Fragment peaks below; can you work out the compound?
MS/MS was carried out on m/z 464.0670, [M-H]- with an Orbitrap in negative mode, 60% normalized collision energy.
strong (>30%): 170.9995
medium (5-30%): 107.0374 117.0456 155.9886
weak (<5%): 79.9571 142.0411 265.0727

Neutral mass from [M-H]-: 464.0670 + 1.0073 = 465.0743 Da.
Elemental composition C21H15N5O6S (-0.1 ppm, RDBE 17), picked from 186 formulas within 5 ppm.
Breaking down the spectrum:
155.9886 C6H4O3S-, loss of C15H10N5O3
79.9571 O3S-, loss of C21H14N5O3; SO3 radical anion
Fragment-to-structure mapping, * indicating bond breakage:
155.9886 *c1ccc(S(=O)(=O)O)cc1
79.9571 *S(=O)(=O)O
The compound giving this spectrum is PHPS1, C21H15N5O6S, SMILES O=c1c(N=Nc2ccc(S(=O)(=O)O)cc2)c(-c2ccc([N+](=O)[O-])cc2)[nH]n1-c1ccccc1.
